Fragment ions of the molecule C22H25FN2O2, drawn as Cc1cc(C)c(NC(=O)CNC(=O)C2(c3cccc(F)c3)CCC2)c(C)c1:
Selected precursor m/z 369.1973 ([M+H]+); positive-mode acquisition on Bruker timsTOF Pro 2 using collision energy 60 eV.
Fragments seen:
m/z, Abundance
109.0453, 1.00
149.0766, 0.67
121.0454, 0.27
134.0531, 0.14
129.0704, 0.13
136.1124, 0.12
119.0859, 0.10
147.0610, 0.08
121.0892, 0.08
101.0391, 0.07
91.0544, 0.04
128.0621, 0.04
144.0317, 0.03
83.0294, 0.03
133.0451, 0.03
116.0369, 0.02
